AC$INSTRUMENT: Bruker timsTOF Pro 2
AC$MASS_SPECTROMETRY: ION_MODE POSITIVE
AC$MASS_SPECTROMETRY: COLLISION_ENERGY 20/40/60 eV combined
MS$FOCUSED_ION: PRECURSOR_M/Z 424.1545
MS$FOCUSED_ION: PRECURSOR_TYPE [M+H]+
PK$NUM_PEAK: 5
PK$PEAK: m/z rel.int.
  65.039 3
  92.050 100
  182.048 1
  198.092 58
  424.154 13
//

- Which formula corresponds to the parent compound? C22H22ClN5O2
- Assign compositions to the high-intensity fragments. 198.092 C13H12NO+, 92.050 C6H6N+, 65.039 C5H5+
- Annotated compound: 5-chloro-N-({4-[(pyridin-3-yl)methoxy]phenyl}methyl)-2-(pyrrolidin-1-yl)pyrimidine-4-carboxamide
- Top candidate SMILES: O=C(NCc1ccc(OCc2cccnc2)cc1)c1nc(N2CCCC2)ncc1Cl
